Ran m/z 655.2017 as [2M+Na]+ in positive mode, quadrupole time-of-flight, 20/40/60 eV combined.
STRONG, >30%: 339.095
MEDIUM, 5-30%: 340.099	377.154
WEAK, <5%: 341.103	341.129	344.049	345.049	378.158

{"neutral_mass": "316.1059", "formula": "C16H16N2O5"}
